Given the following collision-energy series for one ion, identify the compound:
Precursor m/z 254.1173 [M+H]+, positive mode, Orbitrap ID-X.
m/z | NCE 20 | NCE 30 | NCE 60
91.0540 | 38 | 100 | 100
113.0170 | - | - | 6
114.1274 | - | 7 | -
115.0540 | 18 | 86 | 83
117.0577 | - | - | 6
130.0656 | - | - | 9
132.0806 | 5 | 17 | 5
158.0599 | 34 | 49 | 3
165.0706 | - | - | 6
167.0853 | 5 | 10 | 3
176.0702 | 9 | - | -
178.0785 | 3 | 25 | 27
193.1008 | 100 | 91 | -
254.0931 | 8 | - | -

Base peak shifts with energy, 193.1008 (C15H13+) first, then 91.0540 (C7H7+) at the top of the ramp.
FRAGMENTS: 193.1008 C15H13+, 178.0785 C14H10+, 158.0599 C10H8NO+, 132.0806 C9H10N+, 115.0540 C9H7+, 91.0540 C7H7+
FORMULA: C16H15NO2
SMILES: O=C1NC(C(c2ccccc2)c2ccccc2)CO1
